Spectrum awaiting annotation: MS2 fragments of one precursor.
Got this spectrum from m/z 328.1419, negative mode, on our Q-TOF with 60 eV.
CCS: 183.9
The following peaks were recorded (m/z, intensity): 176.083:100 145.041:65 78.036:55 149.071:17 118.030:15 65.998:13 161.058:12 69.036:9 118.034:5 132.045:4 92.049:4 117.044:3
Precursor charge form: [M-H]-. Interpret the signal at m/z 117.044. C7H5N2-. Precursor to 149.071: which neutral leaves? C8H9N3O2. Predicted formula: C16H19N5O3. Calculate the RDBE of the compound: 10. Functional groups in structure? amide, nitrile. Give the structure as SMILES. CCc1nn(CCC(=O)Nc2cc(C)on2)c(=O)c(C#N)c1CC.
